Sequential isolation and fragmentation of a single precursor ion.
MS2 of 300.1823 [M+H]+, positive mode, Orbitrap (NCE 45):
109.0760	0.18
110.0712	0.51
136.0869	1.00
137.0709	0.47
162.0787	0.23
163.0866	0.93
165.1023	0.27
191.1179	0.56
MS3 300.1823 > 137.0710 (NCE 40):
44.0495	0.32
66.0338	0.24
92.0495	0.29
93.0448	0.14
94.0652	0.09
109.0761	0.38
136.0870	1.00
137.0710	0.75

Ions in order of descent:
C16H22N5O+ -(C9H13N3)-> C7H9N2O+
Give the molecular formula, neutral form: C16H21N5O
Annotation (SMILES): CCOc1cccnc1N1CCN(c2cc(C)ncn2)CC1
